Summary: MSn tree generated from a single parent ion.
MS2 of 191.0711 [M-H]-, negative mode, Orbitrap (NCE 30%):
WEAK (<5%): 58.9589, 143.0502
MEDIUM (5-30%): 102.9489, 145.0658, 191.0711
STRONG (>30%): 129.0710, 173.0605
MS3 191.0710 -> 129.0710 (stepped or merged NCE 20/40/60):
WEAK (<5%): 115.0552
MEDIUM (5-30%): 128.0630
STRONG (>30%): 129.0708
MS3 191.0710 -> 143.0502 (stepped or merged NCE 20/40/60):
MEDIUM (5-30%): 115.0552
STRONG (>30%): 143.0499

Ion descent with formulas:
C11H11O3- -(CH2O3)-> C10H9-
C11H11O3- -(CH4O2)-> C10H7O-
FORMULA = C11H12O3
SMILES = O=C(O)C1(O)CCc2ccccc2C1
NAME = 2-hydroxy-1,2,3,4-tetrahydronaphthalene-2-carboxylic acid
